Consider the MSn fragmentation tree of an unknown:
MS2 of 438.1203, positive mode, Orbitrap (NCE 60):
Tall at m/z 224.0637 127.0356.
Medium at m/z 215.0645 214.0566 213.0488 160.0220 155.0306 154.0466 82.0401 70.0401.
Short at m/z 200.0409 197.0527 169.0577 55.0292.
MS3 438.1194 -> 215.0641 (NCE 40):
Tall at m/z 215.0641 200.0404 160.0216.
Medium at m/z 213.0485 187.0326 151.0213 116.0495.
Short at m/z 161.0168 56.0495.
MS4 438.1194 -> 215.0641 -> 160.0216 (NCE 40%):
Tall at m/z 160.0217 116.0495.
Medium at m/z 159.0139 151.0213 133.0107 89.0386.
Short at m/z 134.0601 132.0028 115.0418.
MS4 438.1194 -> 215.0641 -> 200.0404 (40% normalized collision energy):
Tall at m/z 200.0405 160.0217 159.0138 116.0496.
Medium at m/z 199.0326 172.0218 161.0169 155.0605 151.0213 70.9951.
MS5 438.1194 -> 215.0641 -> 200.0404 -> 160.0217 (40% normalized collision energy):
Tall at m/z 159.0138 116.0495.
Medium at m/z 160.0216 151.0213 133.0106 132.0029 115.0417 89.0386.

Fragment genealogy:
C22H18F2N5OS+ -(C10H7F2N3O)-> C12H11N2S+ -(C3H5N)-> C9H6NS+
C22H18F2N5OS+ -(C10H7F2N3O)-> C12H11N2S+ -(CH3)-> C11H8N2S+ -(C2H2N)-> C9H6NS+
{"adduct": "[M+H]+", "formula": "C22H17F2N5OS", "class": "Benzenoids > Benzene and substituted derivatives > Phenylpropanes", "smiles": "CC(c1nc(-c2ccc(C#N)cc2)cs1)C(O)(Cn1cncn1)c1ccc(F)cc1F", "name": "Ravuconazole"}
